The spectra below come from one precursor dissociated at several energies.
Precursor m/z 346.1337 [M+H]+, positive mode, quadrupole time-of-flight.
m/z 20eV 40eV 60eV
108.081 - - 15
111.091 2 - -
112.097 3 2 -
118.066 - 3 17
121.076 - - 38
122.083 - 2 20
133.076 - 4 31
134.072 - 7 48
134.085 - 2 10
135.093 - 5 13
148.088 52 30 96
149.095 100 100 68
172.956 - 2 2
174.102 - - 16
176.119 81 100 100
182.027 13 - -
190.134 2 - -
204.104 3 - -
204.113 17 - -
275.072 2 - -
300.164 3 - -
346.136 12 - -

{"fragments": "204.113 C11H14N3O+, 182.027 C8H8NO2S+, 176.119 C10H14N3+, 174.102 C10H12N3+, 148.088 C8H10N3+, 135.093 C8H11N2+, 134.085 C8H10N2+, 134.072 C7H8N3+", "formula": "C16H19N5O2S", "smiles": "Cc1ncc2c(n1)CN(C(C)C(=O)Nc1sccc1C(N)=O)CC2"}
